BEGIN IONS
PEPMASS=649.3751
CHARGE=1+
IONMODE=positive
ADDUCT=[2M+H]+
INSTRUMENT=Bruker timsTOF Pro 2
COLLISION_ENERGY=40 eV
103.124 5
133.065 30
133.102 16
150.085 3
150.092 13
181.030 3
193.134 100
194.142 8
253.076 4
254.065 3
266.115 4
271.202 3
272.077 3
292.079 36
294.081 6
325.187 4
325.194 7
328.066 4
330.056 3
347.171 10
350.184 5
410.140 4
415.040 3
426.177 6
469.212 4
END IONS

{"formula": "C20H24N2O2", "name": "1-[2-(2,4-dimethylphenyl)ethyl]-3-[(1S,2R)-2-hydroxy-2,3-dihydro-1H-inden-1-yl]urea", "smiles": "Cc1ccc(CCNC(=O)NC2c3ccccc3CC2O)c(C)c1"}
